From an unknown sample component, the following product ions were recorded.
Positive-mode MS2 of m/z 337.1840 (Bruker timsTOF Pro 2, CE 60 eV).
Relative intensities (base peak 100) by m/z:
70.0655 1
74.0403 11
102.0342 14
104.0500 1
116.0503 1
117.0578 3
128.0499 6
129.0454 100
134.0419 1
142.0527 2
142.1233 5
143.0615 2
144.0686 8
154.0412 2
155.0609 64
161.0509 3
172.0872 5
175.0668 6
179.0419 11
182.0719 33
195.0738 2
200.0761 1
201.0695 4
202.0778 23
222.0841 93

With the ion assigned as [M+H]+, the free molecule has mass 337.1840 - 1.0073 = 336.1767.
31 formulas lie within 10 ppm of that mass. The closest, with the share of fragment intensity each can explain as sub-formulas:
C12H20N10O2 -1.0 ppm, 88%
C17H22F2N4O +1.7 ppm, 99%
C20H21FN4 +5.1 ppm, 96%
In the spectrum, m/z 179.0419 is attributed to C9H5F2N2+ from C17H22F2N4O, which C20H21FN4 cannot reproduce.
C17H22F2N4O explains the most fragment signal, so it is taken as the formula (+1.7 ppm, 8 rings plus double bonds).
Can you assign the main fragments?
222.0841 C11H10F2N3+, loss of C6H13NO
202.0778 C11H9FN3+, loss of C6H14FNO
179.0419 C9H5F2N2+, loss of C8H18N2O
175.0668 C10H8FN2+, loss of C7H15FN2O
172.0872 C10H10N3+, loss of C7H13F2NO
155.0609 C10H7N2+, loss of C7H16F2N2O
142.1233 C8H16NO+, loss of C9H7F2N3
Possible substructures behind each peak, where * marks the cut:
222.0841 *CCNc1nc(C(F)F)nc2ccccc12
179.0419 *c1nc(C(F)F)nc2ccccc12
172.0872 *CCNc1nc(*)nc2ccccc12
142.1233 *CCN1CCOC(C)(C)C1
Compound: C1N(CCNc2nc(C(F)F)nc3ccccc23)CCOC1(C)C; Formula: C17H22F2N4O
Positional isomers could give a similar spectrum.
